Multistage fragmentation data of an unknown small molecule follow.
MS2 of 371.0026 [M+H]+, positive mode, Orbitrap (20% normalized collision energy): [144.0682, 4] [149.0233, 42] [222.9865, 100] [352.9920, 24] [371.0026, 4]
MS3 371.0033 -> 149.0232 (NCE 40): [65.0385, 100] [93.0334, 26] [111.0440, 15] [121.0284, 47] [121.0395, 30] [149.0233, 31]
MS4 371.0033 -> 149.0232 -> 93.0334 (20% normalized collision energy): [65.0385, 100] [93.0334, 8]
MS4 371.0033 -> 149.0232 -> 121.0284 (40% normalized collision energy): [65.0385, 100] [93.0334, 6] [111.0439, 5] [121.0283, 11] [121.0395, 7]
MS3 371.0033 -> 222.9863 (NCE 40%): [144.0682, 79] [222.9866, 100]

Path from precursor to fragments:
C17H12BrN2O3+ -(C9H7BrN2)-> C8H5O3+ -(C2O2)-> C6H5O+
C17H12BrN2O3+ -(C9H7BrN2)-> C8H5O3+ -(CO)-> C7H5O2+
C17H12BrN2O3+ -(C8H4O3)-> C9H8BrN2+
formula: C17H11BrN2O3
smiles: O=C(O)c1ccccc1C(=O)Nc1ccc(Br)c2cccnc12
